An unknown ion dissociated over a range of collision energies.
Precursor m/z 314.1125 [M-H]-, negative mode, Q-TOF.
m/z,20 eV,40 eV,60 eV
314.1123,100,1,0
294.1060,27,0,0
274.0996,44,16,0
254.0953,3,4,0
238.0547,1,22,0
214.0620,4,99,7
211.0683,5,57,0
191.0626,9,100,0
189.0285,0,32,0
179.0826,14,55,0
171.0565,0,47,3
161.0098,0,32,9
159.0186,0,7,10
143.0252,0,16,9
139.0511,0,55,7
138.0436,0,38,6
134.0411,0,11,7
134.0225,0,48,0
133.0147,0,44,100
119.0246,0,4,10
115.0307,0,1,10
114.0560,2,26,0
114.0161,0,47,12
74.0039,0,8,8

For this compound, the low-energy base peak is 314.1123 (C14H15F3N3O2-) and the high-energy base peak is 133.0147 (C5H2F3N-).
Question: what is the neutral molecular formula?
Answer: C14H16F3N3O2
Question: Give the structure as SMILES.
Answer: O=C(CN(C(=O)c1c[nH]c(C(F)(F)F)c1)C1CC1)NC1CC1
